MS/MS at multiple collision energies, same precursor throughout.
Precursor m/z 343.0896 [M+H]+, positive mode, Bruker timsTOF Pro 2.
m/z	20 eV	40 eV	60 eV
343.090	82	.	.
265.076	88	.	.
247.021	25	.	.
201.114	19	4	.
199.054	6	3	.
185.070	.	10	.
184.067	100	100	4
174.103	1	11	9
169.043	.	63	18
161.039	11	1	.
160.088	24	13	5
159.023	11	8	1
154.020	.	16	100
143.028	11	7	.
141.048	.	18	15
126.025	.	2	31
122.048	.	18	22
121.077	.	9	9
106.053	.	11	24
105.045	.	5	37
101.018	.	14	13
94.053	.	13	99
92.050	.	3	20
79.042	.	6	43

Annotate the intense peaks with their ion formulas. 247.021 C8H11N2O3S2+; 184.067 C8H12N2OS+; 169.043 C7H9N2OS+; 159.023 C5H7N2O2S+; 143.028 C5H7N2OS+; 141.048 C6H9N2S+; 101.018 C3H5N2S+; 94.053 C5H6N2+
Predicted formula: C13H18N4O3S2
Proper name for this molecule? N-(3-{[dimethyl(oxo)-lambda6-sulfanylidene]amino}phenyl)-1,2-dimethyl-1H-imidazole-4-sulfonamide
What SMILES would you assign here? Cc1nc(S(=O)(=O)Nc2cccc(N=S(C)(C)=O)c2)cn1C
